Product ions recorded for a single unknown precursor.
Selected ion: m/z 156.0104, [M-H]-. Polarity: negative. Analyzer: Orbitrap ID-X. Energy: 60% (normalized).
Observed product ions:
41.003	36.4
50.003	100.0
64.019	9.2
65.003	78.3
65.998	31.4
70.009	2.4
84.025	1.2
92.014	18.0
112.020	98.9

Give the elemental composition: C6H4FNO3. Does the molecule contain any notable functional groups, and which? carboxylic acid; pyridine; aryl fluoride. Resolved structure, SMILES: O=C(O)c1c[nH]cc(F)c1=O.
